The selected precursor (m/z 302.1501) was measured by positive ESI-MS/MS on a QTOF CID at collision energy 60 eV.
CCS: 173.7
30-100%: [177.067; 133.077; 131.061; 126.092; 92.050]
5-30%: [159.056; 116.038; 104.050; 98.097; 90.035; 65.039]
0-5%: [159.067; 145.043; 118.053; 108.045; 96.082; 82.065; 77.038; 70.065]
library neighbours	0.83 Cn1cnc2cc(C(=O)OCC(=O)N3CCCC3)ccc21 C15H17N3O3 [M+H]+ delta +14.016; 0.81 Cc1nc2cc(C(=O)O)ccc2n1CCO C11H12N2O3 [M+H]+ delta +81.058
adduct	[M+H]+
formula	C16H19N3O3
groups	ester, lactam, benzene ring, imidazole
smiles	Cn1cnc2cc(C(=O)OCCN3CCCCC3=O)ccc21
